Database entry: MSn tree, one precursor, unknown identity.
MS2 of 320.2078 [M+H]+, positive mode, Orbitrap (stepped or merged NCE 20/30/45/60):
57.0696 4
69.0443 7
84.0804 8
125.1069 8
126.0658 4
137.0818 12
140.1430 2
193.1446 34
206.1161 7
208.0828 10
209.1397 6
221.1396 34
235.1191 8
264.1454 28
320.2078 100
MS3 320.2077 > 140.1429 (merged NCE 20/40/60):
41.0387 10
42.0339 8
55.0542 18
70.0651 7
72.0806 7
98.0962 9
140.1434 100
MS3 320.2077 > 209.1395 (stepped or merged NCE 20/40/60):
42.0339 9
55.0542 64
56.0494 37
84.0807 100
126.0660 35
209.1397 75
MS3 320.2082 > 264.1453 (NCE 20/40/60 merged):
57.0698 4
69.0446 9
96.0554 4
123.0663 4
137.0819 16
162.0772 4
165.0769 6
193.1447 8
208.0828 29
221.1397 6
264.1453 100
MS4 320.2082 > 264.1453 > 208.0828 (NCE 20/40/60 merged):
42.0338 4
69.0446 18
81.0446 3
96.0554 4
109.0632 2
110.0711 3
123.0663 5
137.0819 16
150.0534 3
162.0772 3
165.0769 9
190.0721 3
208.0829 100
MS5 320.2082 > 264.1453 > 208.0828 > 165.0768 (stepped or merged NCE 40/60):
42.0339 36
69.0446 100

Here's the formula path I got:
C16H26N5O2+ -(C6H9NO)-> C10H17N4O+
C16H26N5O2+ -(C4H8)-> C12H18N5O2+ -(C4H8)-> C8H10N5O2+ -(CHNO)-> C7H9N4O+
FORMULA	C16H25N5O2
SMILES	CC(C)CN1CCn2c1nc1c2c(=O)n(CC(C)C)c(=O)n1C
